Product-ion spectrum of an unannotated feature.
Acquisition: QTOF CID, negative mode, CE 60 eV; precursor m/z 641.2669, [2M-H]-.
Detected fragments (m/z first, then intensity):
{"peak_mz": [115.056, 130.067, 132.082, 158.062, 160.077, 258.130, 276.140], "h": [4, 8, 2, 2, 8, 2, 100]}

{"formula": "C20H19NO3", "smiles": "O=C(O)C1CN(C(=O)C2Cc3ccccc3C2)Cc2ccccc21"}
